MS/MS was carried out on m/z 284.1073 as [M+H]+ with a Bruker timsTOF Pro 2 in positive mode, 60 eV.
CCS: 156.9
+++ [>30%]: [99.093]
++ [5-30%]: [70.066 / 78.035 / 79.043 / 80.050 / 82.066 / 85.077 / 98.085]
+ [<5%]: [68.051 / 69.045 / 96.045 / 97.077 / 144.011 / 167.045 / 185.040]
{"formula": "C12H17N3O3S", "smiles": "CC(=O)N1CCCN(S(=O)(=O)c2cccnc2)CC1", "name": "1-[4-(pyridine-3-sulfonyl)-1,4-diazepan-1-yl]ethan-1-one"}
